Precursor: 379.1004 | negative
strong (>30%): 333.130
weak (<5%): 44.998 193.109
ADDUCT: [M+Cl]-
FORMULA: C17H20N4O2S
SMILES: c1(-c2cc(C(=O)NCCSC)c3cnn(C(C)C)c3n2)ccco1
INSTRUMENT: Orbitrap ID-X
COLLISION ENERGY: 15% (normalized)
